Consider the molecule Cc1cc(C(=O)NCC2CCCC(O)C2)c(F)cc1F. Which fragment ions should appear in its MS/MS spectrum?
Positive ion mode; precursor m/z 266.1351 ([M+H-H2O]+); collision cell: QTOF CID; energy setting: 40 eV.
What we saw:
strong (>30%): 155.031 [C8H5F2O+]
medium (5-30%): 95.086 [C7H11+] 127.036 [C7H5F2+]
weak (<5%): 67.055 [C5H7+] 172.057 [C8H8F2NO+]
Collision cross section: 158.2
